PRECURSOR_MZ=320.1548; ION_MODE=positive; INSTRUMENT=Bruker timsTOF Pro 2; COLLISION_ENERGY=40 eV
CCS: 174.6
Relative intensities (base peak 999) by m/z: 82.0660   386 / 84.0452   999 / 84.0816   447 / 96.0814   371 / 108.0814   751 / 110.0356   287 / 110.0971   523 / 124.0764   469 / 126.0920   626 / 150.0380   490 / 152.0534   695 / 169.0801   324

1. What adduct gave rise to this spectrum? [M+H]+
2. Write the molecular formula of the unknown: C15H21N5OS
3. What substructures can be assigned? amide; piperidine; thiazole
4. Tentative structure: Cc1c(C(=O)N2CCC(c3nccs3)CC2)nnn1C(C)C
